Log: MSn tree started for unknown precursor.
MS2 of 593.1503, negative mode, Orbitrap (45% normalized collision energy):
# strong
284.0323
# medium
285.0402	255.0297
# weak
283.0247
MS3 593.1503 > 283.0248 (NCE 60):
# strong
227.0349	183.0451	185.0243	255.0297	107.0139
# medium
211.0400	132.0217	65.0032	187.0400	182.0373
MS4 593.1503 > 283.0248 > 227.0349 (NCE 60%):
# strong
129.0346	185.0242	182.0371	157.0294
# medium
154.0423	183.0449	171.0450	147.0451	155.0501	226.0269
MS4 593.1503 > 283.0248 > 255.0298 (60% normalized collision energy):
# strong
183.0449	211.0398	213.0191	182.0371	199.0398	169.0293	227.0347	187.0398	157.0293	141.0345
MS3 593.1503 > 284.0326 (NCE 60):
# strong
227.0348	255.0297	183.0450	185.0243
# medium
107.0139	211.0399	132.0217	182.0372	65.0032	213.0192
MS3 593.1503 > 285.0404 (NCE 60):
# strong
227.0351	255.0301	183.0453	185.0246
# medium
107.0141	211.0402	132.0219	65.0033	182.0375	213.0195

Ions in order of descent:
C27H29O15- -(C12H22O9)-> C15H7O6- -(C2O2)-> C13H7O4-
C27H29O15- -(C12H22O9)-> C15H7O6- -(CO)-> C14H7O5-
C27H29O15- -(C12H21O9)-> C15H8O6-
C27H29O15- -(C12H20O9)-> C15H9O6-
Ion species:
[M-H]-
Neutral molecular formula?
C27H30O15
NP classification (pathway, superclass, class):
Shikimates and Phenylpropanoids > Flavonoids > Flavonols
Propose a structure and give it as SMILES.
CC1OC(Oc2c(-c3ccc(O)cc3)oc3cc(O)cc(O)c3c2=O)C(OC2OC(CO)C(O)C(O)C2O)C(O)C1O
What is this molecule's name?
Kaempferol-3-O-glucosyl(1-2)rhamnoside
Occurrence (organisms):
Ginkgo biloba
